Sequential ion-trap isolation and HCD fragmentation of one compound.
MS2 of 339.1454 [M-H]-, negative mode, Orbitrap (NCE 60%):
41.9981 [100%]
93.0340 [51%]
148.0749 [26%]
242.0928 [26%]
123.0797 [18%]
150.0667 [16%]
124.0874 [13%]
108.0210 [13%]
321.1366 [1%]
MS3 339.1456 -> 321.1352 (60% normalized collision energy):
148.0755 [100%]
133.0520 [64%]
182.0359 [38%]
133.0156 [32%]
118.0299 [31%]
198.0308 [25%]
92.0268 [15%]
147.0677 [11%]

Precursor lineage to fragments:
C18H19N4O3- -(H2O)-> C18H17N4O2-
- Based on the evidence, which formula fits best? C18H20N4O3
- Give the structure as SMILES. C#CCCOc1ccc(C(=O)Nc2c(C(N)=O)n[nH]c2C(C)C)cc1
